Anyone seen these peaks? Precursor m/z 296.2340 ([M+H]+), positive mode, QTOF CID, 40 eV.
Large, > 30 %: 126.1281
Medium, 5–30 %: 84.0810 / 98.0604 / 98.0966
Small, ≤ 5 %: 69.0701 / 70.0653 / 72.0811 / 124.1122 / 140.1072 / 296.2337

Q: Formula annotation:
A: C16H29N3O2
Q: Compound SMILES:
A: CCCN1CCC(N(C)C(=O)CC2CCCC(=O)N2)CC1
